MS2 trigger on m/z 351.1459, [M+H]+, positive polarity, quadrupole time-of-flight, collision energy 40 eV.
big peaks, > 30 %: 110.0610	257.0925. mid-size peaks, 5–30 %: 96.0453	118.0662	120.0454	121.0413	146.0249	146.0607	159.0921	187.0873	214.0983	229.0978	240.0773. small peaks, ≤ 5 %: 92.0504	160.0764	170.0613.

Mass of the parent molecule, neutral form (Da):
350.1379
Which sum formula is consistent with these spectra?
C19H18N4O3
Assigned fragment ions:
257.0925 C14H13N2O3+; 214.0983 C12H12N3O+; 146.0249 C8H4NO2+; 110.0610 C6H8NO+; 96.0453 C5H6NO+
Best-matching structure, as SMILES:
Cc1noc(C)c1CC(=O)Nc1cccc(C(=O)Nc2cccnc2)c1
